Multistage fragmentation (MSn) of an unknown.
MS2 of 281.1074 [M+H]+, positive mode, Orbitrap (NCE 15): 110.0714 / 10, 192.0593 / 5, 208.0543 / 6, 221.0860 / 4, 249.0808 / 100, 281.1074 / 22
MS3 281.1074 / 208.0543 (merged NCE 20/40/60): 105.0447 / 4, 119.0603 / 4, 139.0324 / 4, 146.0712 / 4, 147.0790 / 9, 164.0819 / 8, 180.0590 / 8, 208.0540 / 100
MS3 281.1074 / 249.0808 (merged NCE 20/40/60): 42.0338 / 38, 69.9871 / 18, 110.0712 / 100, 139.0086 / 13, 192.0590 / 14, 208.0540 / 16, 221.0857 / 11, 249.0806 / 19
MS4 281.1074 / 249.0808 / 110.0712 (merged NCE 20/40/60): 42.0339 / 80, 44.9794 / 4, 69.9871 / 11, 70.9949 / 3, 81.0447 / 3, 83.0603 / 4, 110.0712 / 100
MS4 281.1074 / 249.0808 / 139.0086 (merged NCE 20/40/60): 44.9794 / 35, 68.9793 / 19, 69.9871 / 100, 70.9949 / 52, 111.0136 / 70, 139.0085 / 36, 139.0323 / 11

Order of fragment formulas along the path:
C12H17N4O2S+, minus CH4O gives C11H13N4OS+, minus C6H5NOS gives C5H8N3+
C12H17N4O2S+, minus CH4O gives C11H13N4OS+, minus C5H8N3 gives C6H5NOS+
1. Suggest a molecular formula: C12H16N4O2S
2. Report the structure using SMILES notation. COCc1nc(C)c(C(=O)N(C)c2cnn(C)c2)s1
